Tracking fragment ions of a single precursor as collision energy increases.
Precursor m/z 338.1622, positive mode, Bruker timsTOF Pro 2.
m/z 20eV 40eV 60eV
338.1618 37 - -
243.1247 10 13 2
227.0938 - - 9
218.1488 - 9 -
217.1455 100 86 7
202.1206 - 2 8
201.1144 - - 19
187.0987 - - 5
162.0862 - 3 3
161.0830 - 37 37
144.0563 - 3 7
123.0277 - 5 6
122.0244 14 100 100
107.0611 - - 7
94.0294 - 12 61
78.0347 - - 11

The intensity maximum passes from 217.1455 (C12H17N4+) at low energy to 122.0244 (C6H4NO2+) at high energy.
Q: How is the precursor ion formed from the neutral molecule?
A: [M+H]+
Q: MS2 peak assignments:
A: 243.1247 C13H15N4O+; 217.1455 C12H17N4+; 201.1144 C11H13N4+; 161.0830 C8H9N4+; 122.0244 C6H4NO2+; 94.0294 C5H4NO+; 78.0347 C5H4N+
Q: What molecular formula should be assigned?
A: C18H19N5O2
Q: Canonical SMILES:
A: c1(C(=O)Nc2cc(C(C)(C)C)nn2-c2ccccn2)ccc(O)nc1
